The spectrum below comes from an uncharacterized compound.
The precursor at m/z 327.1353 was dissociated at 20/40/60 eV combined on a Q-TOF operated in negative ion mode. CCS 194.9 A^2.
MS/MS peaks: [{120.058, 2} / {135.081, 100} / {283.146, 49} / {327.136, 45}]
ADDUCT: [M-H]-
FRAGMENTS: 283.146 C17H19N2O2-; 135.081 C9H11O-
FORMULA: C18H20N2O4
RDBE: 10
SMILES: CC(C)c1ccccc1OCCNC(=O)c1ccc(C(=O)O)nc1
